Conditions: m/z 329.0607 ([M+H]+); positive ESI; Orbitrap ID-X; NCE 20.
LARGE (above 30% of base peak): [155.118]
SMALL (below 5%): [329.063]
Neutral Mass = 328.0535
Formula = C12H17BrN4O2
Fragments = 155.118 C8H15N2O+
Rdbe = 6
Smiles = C1CN(CC(N)=O)CCC1COc1ncc(Br)cn1
